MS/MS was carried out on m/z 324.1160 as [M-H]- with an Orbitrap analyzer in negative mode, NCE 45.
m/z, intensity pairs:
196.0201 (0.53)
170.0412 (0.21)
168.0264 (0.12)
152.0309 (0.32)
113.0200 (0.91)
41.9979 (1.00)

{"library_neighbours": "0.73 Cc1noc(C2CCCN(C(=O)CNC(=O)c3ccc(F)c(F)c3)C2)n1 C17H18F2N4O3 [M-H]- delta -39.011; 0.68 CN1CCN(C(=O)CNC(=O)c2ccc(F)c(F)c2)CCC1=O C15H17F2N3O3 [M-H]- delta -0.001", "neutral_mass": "325.1238", "formula": "C15H17F2N3O3", "diagnostic_ions": "41.9979 = cyanate", "groups": "amide, lactam, benzene ring, aryl fluoride", "smiles": "O=C(CNC(=O)c1ccc(F)c(F)c1)NC1CCCCNC1=O"}
